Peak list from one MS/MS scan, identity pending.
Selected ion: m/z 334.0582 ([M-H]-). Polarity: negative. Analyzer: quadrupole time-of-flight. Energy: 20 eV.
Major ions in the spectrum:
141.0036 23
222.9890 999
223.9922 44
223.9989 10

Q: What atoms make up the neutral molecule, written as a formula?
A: C16H17NO3S2
Q: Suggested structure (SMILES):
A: O=C(NC1CCCC1)c1ccc(S(=O)(=O)c2ccccc2)s1
